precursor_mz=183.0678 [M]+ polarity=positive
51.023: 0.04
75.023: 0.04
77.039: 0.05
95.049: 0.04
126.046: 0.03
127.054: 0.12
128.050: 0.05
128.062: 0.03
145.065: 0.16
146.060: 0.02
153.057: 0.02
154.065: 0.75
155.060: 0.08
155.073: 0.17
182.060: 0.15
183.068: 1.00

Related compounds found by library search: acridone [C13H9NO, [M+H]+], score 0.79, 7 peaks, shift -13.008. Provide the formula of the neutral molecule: C12H9NO. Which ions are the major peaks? 182.060 C12H8NO+, 155.073 C11H9N+, 154.065 C11H8N+. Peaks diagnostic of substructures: 77.039 = phenyl. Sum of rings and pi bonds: 9. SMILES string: c1ccc2c(c1)Nc1ccccc1O2. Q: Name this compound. Phenoxazine. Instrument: Orbitrap ID-X, MSn scans merged into one pseudo-MS2. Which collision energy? merged NCE 15/20/40/60.
